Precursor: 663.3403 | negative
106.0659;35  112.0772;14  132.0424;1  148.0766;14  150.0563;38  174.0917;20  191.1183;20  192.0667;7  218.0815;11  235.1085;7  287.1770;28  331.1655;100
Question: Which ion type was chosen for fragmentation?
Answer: [2M-H]-
Question: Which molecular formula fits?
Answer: C18H24N2O4
Question: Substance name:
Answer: 3-[3-(cyclopentylformamido)butanamido]-4-methylbenzoic acid
Question: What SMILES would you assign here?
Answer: Cc1ccc(C(=O)O)cc1NC(=O)CC(C)NC(=O)C1CCCC1
Question: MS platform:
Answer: Bruker timsTOF Pro 2
Question: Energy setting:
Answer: 60 eV
Question: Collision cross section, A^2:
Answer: 255.2
